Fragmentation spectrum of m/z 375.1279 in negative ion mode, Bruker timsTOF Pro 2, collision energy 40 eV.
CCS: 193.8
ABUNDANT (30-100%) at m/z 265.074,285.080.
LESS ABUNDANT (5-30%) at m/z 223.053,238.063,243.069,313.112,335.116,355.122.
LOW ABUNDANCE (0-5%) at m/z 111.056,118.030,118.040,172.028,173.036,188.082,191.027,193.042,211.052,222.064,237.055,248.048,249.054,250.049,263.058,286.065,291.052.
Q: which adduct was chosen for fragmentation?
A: [M-H]-
Q: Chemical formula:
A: C18H18F2N4O3
Q: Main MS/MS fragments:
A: 355.122 C18H16FN4O3-, 335.116 C18H15N4O3-, 243.069 C12H8FN4O-
Q: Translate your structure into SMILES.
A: CC(=O)Nc1cc(NC(=O)c2ccnc(NC(=O)C(C)C)c2)c(F)cc1F
